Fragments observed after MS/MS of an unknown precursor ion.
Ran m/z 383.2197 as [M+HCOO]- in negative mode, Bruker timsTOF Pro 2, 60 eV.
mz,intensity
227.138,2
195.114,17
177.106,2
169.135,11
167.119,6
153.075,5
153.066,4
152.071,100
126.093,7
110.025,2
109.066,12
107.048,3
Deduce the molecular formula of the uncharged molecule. C18H30N2O4. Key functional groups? ester, amide, methoxy. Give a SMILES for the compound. COC(=O)C1CCC(C(=O)NCCNC(=O)CC2CCCC2)CC1.
